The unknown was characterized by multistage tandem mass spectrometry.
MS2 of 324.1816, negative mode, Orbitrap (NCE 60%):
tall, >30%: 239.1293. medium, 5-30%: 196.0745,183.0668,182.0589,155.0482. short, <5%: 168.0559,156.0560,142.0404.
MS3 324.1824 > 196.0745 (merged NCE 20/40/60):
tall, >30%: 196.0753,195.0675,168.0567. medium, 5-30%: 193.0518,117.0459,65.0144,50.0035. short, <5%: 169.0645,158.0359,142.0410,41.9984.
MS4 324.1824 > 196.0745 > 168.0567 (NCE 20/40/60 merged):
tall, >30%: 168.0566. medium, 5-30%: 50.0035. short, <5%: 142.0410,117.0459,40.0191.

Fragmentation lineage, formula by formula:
C18H22N5O- -(C7H14NO)-> C11H8N4- -(CH2N)-> C10H6N3-
Precursor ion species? [M-H]-. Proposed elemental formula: C18H23N5O. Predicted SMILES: CCCNC(=O)c1c(N)n(CC(C)C)c2nc3ccccc3nc12.
